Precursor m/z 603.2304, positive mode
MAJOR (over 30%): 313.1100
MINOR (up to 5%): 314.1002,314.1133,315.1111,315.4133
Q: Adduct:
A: [2M+Na]+
Q: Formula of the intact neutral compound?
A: C14H18N4OS
Q: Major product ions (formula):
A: 313.1100 C14H18N4NaOS+
Q: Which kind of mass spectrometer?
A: Bruker timsTOF Pro 2
Q: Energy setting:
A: 40 eV
Q: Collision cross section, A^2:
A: 254.7
